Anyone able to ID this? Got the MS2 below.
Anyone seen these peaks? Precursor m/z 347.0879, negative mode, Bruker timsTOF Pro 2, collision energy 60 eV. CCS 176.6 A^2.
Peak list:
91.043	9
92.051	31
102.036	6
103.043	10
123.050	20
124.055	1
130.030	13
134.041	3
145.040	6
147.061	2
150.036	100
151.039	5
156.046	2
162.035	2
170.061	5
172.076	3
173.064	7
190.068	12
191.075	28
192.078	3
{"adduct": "[M-H]-", "formula": "C17H17FN2O3S", "smiles": "Cc1cc(F)c(S(=O)(=O)Nc2ccccc2)cc1NC(=O)C1CC1", "name": "N-[4-fluoro-2-methyl-5-(phenylsulfamoyl)phenyl]cyclopropanecarboxamide"}
